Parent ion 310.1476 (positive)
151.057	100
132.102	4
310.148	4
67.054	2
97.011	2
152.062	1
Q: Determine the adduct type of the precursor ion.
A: [M+H]+
Q: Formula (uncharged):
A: C16H23NO3S
Q: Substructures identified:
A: amide; thiophene
Q: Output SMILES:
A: CN(CC1COCCO1)C(=O)C1(c2cccs2)CCCC1
Q: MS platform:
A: Orbitrap ID-X
Q: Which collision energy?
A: NCE 30%
